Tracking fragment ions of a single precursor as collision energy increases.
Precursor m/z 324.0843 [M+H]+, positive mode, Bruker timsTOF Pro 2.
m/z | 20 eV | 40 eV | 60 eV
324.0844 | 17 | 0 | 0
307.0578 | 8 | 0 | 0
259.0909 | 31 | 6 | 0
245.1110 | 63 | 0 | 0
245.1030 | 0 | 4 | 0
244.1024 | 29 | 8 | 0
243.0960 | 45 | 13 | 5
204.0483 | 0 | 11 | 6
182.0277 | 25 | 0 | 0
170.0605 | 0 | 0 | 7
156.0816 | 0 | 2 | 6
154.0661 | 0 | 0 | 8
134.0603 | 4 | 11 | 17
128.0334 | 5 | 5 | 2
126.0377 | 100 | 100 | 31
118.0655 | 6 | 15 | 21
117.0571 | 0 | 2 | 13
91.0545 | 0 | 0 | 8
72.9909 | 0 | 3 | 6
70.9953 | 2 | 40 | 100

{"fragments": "245.1110 C14H17N2S+; 244.1024 C14H16N2S+; 243.0960 C14H15N2S+; 182.0277 C8H8NO2S+; 126.0377 C6H8NS+; 118.0655 C8H8N+; 117.0571 C8H7N+", "formula": "C14H17N3O2S2", "name": "1-[(2-ethyl-1,3-thiazol-4-yl)methyl]-2,3-dihydro-1H-indole-5-sulfonamide", "smiles": "CCc1nc(CN2CCc3cc(S(N)(=O)=O)ccc32)cs1"}
